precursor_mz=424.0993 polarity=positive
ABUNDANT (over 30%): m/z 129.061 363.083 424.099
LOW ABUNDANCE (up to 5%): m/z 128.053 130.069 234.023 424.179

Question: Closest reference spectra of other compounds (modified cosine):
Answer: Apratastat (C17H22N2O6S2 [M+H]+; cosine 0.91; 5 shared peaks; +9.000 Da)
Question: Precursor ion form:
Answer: [M+H]+
Question: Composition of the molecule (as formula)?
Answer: C18H21N3O5S2
Question: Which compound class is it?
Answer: Organooxygen compounds / Ethers
Question: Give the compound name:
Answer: Prinomastat
Question: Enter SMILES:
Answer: c1cc(S(=O)(=O)N2CCSC(C)(C)C2C(=O)NO)ccc1Oc1ccncc1
Question: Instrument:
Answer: Orbitrap ID-X
Question: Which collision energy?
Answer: 20% (normalized)
